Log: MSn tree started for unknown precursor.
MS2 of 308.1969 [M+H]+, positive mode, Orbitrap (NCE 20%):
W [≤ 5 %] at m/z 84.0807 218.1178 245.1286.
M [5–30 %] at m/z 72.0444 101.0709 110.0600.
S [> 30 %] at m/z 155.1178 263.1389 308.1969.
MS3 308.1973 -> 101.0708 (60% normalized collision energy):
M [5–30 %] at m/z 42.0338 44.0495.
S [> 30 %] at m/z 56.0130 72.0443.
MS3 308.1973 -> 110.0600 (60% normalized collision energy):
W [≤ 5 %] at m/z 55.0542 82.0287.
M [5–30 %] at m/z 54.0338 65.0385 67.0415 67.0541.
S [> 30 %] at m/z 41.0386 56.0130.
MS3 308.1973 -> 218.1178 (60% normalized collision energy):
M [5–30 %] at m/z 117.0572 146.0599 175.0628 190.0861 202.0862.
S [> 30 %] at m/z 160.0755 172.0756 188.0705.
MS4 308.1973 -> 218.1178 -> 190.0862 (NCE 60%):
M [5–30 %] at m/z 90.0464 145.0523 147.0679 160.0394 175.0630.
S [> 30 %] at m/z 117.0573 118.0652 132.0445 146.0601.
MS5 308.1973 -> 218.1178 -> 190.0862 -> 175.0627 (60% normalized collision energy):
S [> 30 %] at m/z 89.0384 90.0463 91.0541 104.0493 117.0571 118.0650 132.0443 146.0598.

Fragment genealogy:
C16H26N3O3+ -(C12H17NO2)-> C4H9N2O+
C16H26N3O3+ -(C10H18N2O2)-> C6H8NO+
C16H26N3O3+ -(C3H10N2O)-> C13H16NO2+ -(C2H4)-> C11H12NO2+ -(CH3)-> C10H9NO2+
{"formula": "C16H25N3O3", "smiles": "COc1cc(NC2CCCN(C(=O)N(C)C)C2)cc(OC)c1"}
